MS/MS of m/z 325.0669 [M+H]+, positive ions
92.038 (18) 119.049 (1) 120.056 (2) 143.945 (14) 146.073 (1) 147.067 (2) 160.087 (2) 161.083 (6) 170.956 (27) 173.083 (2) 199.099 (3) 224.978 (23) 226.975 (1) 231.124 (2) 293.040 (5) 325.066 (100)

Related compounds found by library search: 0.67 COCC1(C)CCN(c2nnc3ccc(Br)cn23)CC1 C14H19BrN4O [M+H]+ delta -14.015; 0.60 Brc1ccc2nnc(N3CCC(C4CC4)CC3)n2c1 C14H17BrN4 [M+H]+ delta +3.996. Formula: C13H17BrN4O. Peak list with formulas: 293.040 C12H14BrN4+, 224.978 C7H6BrN4+, 161.083 C8H9N4+. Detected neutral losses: CH4O (methanol) to 293.040. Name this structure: 1-{6-bromo-[1,2,4]triazolo[4,3-a]pyridin-3-yl}-4-methoxy-4-methylpiperidine. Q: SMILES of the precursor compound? O(C)C1(C)CCN(c2nnc3ccc(Br)cn23)CC1. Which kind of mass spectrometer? Bruker timsTOF Pro 2. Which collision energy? 20/40/60 eV combined. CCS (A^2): 168.1.
